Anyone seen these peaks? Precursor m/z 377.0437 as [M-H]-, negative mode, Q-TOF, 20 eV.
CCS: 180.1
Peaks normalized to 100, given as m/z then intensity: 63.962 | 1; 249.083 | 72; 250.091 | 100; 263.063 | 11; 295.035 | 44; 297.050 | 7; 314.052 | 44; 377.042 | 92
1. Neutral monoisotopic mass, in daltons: 378.0508
2. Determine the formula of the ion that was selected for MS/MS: C17H14FN2O3S2-
3. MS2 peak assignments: 314.052 C16H11FN2O2S-, 297.050 C16H10FN2OS-, 295.035 C16H8FN2OS-
4. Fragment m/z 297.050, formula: C16H10FN2OS-
5. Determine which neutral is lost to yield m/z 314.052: CH3OS
6. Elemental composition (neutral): C17H15FN2O3S2
7. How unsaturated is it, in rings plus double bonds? 11
8. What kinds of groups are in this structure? aniline nitrogen; sulfonamide; benzene ring; pyridine; aryl fluoride
9. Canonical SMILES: CS(=O)Cc1ccccc1NS(=O)(=O)c1ccc(F)c2ncccc12
